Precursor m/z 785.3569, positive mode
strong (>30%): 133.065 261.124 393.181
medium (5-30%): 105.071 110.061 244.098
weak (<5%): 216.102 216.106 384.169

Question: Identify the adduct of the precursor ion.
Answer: [2M+H]+
Question: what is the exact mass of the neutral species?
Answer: 392.1736
Question: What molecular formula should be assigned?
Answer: C23H24N2O4
Question: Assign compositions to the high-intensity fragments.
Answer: 393.181 C23H25N2O4+; 261.124 C14H17N2O3+; 133.065 C9H9O+
Question: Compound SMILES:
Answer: c1(CC(=O)NC2CCOc3ccccc32)ccc(OCc2c(C)noc2C)cc1
Question: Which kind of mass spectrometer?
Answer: Bruker timsTOF Pro 2
Question: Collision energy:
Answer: 20/40/60 eV combined
Question: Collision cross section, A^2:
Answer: 274.5
